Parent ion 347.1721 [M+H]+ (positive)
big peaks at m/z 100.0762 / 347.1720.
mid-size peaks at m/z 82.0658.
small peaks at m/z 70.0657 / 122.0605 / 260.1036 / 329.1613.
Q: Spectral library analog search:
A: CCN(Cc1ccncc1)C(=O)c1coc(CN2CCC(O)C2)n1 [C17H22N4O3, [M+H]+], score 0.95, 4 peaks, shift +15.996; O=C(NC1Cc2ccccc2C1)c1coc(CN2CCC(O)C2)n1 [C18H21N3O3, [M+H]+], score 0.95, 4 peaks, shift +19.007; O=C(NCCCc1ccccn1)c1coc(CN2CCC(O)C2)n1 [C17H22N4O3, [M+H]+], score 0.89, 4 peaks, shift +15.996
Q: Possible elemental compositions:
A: C10H28ClN6O3P (-0.2 ppm), C17H22N4O4 (+2.1 ppm), C15H27FN4S2 (-3.7 ppm), C17H22F4N2O (-5.8 ppm), C10H27FN6O2S2 (+7.9 ppm); 54 CHNOPSFCl formulas within 10 ppm
Q: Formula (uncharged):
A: C17H22N4O4
Q: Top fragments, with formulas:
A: 100.0762 C5H10NO+, 82.0658 C5H8N+
Q: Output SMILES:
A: COc1cccc(CN(C)C(=O)c2coc(CN3CCC(O)C3)n2)n1
Q: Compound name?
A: 2-[(3-hydroxypyrrolidin-1-yl)methyl]-N-[(6-methoxypyridin-2-yl)methyl]-N-methyl-1,3-oxazole-4-carboxamide
Q: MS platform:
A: Bruker timsTOF Pro 2
Q: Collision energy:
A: 20/40/60 eV combined
Q: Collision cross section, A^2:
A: 176.3
